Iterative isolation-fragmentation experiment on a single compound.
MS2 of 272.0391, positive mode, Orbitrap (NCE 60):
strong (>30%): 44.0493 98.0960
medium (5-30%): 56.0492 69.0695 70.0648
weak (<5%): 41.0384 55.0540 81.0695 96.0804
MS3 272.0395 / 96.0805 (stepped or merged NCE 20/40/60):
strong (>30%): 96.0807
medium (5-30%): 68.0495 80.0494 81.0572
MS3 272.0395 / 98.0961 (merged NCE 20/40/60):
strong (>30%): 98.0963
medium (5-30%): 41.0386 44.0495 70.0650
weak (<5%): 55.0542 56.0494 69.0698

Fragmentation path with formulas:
C10H15BrN3O+, minus C4H5BrN2O gives C6H10N+
C10H15BrN3O+, minus C4H3BrN2O gives C6H12N+
In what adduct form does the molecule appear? [M+H]+
Formula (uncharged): C10H14BrN3O
Inferred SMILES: Brc1cnc(OCC2CCCNC2)nc1
